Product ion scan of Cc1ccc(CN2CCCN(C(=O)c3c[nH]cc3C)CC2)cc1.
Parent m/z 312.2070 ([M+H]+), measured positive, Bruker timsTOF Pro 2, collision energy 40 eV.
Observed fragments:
- 79.056	2% "C6H7+"
- 80.051	3% "C5H6N+"
- 99.093	5% "C5H11N2+"
- 101.108	4% "C5H13N2+"
- 103.055	2% "C8H7+"
- 105.071	100% "C8H9+"
- 108.045	79% "C6H6NO+"
- 120.045	3% "C7H6NO+"
- 197.085	3% "C13H11NO+"
- 205.171	21% "C13H21N2+"
- 212.108	5% "C14H14NO+"
CCS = 175.2
